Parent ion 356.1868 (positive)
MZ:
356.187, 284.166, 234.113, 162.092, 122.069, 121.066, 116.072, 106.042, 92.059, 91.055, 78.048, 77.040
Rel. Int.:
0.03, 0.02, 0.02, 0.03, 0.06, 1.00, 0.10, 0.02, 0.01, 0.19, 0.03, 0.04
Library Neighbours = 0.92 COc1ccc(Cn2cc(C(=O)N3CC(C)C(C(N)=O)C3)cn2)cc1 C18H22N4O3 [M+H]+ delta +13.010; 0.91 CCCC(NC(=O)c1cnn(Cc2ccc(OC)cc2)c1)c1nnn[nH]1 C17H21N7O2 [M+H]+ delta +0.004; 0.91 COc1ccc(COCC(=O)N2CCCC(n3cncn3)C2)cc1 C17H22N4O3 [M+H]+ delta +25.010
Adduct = [M+H]+
Neutral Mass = 355.1784
Formula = C21H25NO4
Fragments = 162.092 C10H12NO+; 121.066 C8H9O+; 116.072 C5H10NO2+; 91.055 C7H7+; 77.040 C6H5+
Diagnostic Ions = 91.055 = benzyl/tropylium; 77.040 = phenyl
Smiles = COc1cccc(COC(C)C(=O)N2CCOc3ccc(C)cc3C2)c1
Instrument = Bruker timsTOF Pro 2
Collision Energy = stepped 20/40/60 eV
Ccs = 177.8
